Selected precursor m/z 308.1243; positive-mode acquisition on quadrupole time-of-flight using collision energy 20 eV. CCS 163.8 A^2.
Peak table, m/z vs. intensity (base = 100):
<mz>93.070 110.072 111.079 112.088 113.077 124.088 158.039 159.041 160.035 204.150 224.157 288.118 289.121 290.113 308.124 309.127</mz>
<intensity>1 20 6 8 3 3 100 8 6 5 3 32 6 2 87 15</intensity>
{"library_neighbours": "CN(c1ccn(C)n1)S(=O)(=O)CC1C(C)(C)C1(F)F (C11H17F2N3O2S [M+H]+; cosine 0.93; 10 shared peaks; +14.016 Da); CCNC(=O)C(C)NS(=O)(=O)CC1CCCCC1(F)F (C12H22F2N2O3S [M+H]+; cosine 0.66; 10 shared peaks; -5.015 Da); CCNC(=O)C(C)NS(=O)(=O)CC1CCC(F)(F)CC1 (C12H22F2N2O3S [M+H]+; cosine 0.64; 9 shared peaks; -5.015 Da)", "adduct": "[M+H]+", "formula": "C12H19F2N3O2S", "groups": "sulfonamide; pyrazole", "smiles": "CN(c1ccn(C)n1)S(=O)(=O)CC1CCCCC1(F)F"}
